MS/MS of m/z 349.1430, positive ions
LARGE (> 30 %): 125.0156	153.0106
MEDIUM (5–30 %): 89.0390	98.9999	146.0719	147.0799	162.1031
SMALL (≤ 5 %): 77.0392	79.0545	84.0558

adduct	[M+H]+
formula	C17H21ClN4O2
fragments	162.1031 C9H12N3+, 153.0106 C8H6ClO+, 146.0719 C8H8N3+, 125.0156 C7H6Cl+, 89.0390 C7H5+, 84.0558 C3H6N3+, 77.0392 C6H5+
smiles	c1ccc(C)c(Cl)c1C(=O)NCC1CC(c2nncn2C)CC1O
instrument	Bruker timsTOF Pro 2
collision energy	60 eV
ccs	181.5
